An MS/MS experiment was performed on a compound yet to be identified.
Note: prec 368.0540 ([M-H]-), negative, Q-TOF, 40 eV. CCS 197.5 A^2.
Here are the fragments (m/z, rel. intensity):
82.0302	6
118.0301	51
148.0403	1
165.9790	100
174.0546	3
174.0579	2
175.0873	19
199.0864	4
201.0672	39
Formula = C18H15N3O2S2
Smiles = O=C(NC1CC1)c1cccc(NC(=O)c2csc(-c3cccs3)n2)c1
